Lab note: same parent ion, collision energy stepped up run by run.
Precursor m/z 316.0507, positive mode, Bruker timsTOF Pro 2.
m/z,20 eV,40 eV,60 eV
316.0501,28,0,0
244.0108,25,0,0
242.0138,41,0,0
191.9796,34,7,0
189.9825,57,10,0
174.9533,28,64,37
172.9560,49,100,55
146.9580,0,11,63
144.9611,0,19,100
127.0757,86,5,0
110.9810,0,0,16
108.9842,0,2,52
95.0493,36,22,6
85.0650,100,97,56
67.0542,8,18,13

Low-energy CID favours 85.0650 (C5H9O+), whereas high-energy CID favours 144.9611 (C6H3Cl2+).
ADDUCT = [M+H]+
FRAGMENTS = 242.0138 C11H10Cl2NO+, 189.9825 C7H6Cl2NO+, 172.9560 C7H3Cl2O+, 144.9611 C6H3Cl2+, 127.0757 C7H11O2+, 108.9842 C6H2Cl+, 95.0493 C6H7O+, 85.0650 C5H9O+
FORMULA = C14H15Cl2NO3
SMILES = C(CC(=O)OC)(NC(=O)c1cccc(Cl)c1Cl)C1CC1
